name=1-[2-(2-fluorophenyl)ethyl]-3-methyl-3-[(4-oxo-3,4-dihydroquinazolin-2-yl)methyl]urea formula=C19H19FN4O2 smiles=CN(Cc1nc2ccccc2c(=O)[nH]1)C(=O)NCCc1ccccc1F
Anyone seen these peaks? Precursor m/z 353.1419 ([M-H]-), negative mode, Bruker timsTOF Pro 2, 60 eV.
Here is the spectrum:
DOMINANT [>30%]:
145.0406 [C8H5N2O-],158.0483 [C9H6N2O-],188.0832 [C10H10N3O-]
INTERMEDIATE [5-30%]:
186.0674 [C10H8N3O-]
MINOR [<5%]:
116.0389,157.0390 [C9H5N2O-]
